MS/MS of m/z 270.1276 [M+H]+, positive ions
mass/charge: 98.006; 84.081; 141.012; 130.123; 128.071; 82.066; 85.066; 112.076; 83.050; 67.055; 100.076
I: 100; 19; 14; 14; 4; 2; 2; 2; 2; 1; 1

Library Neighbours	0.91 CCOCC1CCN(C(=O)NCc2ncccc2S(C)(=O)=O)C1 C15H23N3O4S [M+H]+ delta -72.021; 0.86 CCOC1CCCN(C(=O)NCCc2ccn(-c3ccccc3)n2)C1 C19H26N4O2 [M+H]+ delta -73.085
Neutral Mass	269.1198
Formula	C12H19N3O2S
Smiles	CCOCC1CCN(C(=O)NCc2nccs2)C1
Instrument	Bruker timsTOF Pro 2
Collision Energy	40 eV
Ccs	162.9
